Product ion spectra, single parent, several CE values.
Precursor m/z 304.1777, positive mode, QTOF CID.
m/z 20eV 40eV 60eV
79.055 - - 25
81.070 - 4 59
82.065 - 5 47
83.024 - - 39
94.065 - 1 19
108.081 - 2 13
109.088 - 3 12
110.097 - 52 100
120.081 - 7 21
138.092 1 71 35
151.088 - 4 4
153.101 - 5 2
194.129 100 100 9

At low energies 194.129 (C10H16N3O+) dominates the spectrum; 110.097 (C7H12N+) does so at high energies.
adduct: [M+H]+
formula: C15H21N5O2
smiles: Cc1noc(C2CCN(C(C)c3nc(C4CC4)no3)CC2)n1
